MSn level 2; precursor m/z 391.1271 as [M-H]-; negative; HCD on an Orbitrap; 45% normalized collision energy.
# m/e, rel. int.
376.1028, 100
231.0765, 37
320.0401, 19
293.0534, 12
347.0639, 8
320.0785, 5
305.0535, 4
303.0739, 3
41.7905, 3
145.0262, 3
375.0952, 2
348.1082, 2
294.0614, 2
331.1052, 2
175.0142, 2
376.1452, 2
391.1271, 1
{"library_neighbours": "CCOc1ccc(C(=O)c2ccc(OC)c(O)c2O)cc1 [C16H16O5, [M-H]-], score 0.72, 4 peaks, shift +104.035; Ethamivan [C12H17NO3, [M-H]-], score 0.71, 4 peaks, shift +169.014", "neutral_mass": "392.1348", "candidate_formulas": "C13H27F2N2O5PS (-0.7 ppm), C20H19F3N2O3 (-1.0 ppm), C15H20ClF3N6O (+1.2 ppm), C11H22ClN10O2P (-2.4 ppm); 73 CHNOPSFCl formulas within 5 ppm", "formula": "C20H19F3N2O3", "groups": "amide, lactam, methoxy, benzene ring, trifluoromethyl", "smiles": "COc1ccc(NC(=O)c2cccc(C(F)(F)F)c2)cc1N1CCCCC1=O"}
